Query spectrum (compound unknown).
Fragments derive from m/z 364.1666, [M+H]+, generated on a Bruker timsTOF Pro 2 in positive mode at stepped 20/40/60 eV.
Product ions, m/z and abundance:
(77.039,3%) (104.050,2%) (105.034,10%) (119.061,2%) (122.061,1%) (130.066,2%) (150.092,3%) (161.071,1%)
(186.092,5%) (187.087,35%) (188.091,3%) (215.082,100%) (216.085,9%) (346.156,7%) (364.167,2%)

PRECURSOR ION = C21H22N3O3+
DIAGNOSTIC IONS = 77.039 = phenyl
FORMULA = C21H21N3O3
GROUPS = amide, phenol, benzene ring
SMILES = O=C(CCCc1nnc(-c2ccccc2)o1)N1CCCc2cccc(O)c21
